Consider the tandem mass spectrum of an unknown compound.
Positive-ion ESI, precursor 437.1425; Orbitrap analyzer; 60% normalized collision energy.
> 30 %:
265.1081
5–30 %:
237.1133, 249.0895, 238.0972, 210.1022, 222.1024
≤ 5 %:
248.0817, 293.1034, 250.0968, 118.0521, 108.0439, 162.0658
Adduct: [M+H]+
Formula: C23H18F2N4O3
Smiles: O=C(COc1ccc(F)c(F)c1)N1CCc2c(nc3cc(-c4ccccc4)[nH]n3c2=O)C1
Name: 6-[2-(3,4-difluorophenoxy)acetyl]-2-phenyl-5,6,7,8-tetrahydropyrazolo[1,5-a]pyrido[3,4-d]pyrimidin-9(1H)-one
